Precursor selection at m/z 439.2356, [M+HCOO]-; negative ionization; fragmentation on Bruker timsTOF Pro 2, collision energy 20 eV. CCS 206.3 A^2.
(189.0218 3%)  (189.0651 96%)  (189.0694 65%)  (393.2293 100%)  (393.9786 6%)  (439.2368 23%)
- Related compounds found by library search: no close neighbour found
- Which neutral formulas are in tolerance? C17H36Cl2N6 (-1.2 ppm), C23H30N4O2 (+1.3 ppm), C19H35FO7 (+1.8 ppm), C20H34ClF3N2 (+2.9 ppm), C13H31FN10OS (-3.3 ppm); 44 CHNOPSFCl formulas within 10 ppm
- Anyone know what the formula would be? C23H30N4O2
- Which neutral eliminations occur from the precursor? CH2O2 (formic acid from the adduct) to 393.2293
- Canonical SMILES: CCN(C(=O)NCCc1cccc(C(N)=O)c1)C1CCN(Cc2ccccc2)C1
- Assigned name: 3-(2-{[(1-benzylpyrrolidin-3-yl)(ethyl)carbamoyl]amino}ethyl)benzamide
